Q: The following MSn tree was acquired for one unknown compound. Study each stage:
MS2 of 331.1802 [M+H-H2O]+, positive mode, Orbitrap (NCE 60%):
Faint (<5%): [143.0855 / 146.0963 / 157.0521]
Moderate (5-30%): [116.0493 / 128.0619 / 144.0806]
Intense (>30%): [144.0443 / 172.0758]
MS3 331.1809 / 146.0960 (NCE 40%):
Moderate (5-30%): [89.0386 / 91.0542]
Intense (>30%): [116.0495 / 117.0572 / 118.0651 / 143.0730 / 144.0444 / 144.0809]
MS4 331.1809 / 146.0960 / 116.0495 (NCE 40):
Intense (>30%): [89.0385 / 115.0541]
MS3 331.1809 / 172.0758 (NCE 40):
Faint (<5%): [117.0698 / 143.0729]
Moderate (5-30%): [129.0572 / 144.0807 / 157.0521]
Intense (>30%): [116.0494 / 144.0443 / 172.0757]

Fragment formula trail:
C22H23N2O+, minus C12H11NO gives C10H12N+, minus C2H6 gives C8H6N+
C22H23N2O+, minus C11H13N gives C11H10NO+
{"formula": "C22H24N2O2", "smiles": "CCn1cc(C(=O)NCC2(C(O)c3ccccc3)CC2)c2ccccc21"}
